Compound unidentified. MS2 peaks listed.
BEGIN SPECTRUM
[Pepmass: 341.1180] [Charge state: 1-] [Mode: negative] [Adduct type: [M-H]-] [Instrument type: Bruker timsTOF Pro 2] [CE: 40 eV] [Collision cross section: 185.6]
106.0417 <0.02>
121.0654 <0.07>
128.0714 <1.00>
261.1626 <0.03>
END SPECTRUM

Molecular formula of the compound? C15H22N2O5S. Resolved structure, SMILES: O=C(O)C1CCN(S(=O)(=O)NCCc2cccc(OC)c2)CC1.
